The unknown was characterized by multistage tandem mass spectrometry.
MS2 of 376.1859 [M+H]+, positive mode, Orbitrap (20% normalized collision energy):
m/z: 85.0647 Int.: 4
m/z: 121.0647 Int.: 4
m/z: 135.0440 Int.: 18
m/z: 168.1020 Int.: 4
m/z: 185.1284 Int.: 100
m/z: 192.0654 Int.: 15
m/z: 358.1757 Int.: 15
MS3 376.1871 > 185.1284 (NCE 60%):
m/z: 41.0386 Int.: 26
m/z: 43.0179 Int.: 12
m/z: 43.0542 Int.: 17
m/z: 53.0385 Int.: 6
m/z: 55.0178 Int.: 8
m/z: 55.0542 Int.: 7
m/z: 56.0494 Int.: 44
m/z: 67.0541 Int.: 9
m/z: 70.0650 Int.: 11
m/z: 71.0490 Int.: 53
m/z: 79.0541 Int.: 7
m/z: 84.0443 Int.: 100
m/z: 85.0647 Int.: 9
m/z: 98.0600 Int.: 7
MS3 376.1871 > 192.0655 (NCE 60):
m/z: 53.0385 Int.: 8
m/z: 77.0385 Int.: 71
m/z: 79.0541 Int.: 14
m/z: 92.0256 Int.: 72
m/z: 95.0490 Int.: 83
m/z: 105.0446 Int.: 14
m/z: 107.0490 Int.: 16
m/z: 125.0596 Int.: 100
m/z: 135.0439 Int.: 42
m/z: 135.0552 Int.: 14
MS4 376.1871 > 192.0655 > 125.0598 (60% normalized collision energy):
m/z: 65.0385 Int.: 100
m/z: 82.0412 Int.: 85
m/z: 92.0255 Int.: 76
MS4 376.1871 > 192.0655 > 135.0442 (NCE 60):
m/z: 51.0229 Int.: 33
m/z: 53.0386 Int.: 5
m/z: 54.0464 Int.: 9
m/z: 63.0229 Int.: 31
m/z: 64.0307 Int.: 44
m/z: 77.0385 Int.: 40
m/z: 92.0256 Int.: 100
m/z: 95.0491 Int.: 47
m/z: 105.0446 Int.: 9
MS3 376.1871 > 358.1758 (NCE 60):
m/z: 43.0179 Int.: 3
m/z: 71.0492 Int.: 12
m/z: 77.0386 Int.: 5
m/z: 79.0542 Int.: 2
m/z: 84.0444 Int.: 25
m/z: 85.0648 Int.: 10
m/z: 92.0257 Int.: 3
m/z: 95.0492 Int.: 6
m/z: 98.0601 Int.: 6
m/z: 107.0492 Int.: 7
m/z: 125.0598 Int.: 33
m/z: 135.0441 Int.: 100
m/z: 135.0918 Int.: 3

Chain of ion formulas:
C19H26N3O5+ -(C10H9NO3)-> C9H17N2O2+
C19H26N3O5+ -(C9H16N2O2)-> C10H10NO3+ -(C3HNO)-> C7H9O2+
C19H26N3O5+ -(C9H16N2O2)-> C10H10NO3+ -(C2H3NO)-> C8H7O2+
C19H26N3O5+ -(H2O)-> C19H24N3O4+
Which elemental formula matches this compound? C19H25N3O5. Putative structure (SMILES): COc1cccc(C(=O)NCC(=O)NC2CCC(=O)NC2C2CCCO2)c1.
